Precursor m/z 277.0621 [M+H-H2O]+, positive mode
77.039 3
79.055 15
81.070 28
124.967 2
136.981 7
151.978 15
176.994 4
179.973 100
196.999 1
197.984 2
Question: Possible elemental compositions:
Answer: C11H13F3N2O2S (+1.4 ppm), C8H14N4O6S (+6.7 ppm), C13H20ClFS2 (-8.5 ppm), C12H12FN4O2P (-9.5 ppm); 57 CHNOPSFCl formulas within 10 ppm
Question: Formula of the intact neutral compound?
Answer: C11H13F3N2O2S
Question: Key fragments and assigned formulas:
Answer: 179.973 C5HF3NOS+, 151.978 C4HF3NS+, 136.981 C5HN2OS+, 81.070 C6H9+, 79.055 C6H7+
Question: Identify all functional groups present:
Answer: amide, alcohol, thiazole, trifluoromethyl
Question: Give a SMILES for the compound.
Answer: O=C(NCC1(O)CCCC1)c1ncsc1C(F)(F)F
Question: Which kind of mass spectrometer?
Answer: Bruker timsTOF Pro 2
Question: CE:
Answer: 40 eV
Question: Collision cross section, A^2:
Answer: 159.1
